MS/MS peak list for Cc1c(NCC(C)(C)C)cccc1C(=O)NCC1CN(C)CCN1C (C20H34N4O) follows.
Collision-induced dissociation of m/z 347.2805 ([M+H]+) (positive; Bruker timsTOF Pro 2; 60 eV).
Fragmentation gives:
strong (>30%): 79.0551 106.0660 108.0814 120.0812 146.0974 161.1207 176.1440
medium (5-30%): 77.0393 91.0551 93.0578 93.0700 105.0576 105.0699 118.0659 119.0730 132.0819 133.1021 134.0976 160.1126 204.1393
Collision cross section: 197.0
